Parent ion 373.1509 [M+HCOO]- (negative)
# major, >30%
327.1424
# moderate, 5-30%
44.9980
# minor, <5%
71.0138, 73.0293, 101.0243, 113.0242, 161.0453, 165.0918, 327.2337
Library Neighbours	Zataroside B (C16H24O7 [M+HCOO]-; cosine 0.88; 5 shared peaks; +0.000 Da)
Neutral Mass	328.1522
Candidate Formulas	C16H24O7 (+1.5 ppm), C10H25N4O6P (+4.7 ppm), C15H19F3N4O (+4.9 ppm); 23 CHNOPSFCl formulas within 5 ppm
Formula	C16H24O7
Fragments	165.0918 C10H13O2-, 44.9980 CHO2-
Class	Carbohydrates and carbohydrate conjugates
Groups	alcohol, glycoside, benzene ring
Smiles	C(O)C1OC(Oc2ccc(CCC(C)O)cc2)C(O)C(O)C1O
Instrument	Orbitrap ID-X
Collision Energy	20% (normalized)
